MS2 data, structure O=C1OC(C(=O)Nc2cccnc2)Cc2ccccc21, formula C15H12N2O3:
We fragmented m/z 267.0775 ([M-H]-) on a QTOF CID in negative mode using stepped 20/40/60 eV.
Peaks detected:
- 93.0466;31 <C5H5N2->
- 103.0548;4 <C8H7->
- 117.0465;6 <C7H5N2->
- 119.0259;5 <C6H3N2O->
- 145.0411;8 <C8H5N2O->
- 195.0917;4 <C13H11N2->
- 205.0772;4 <C14H9N2->
- 223.0880;100 <C14H11N2O->
CCS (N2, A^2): 159.7
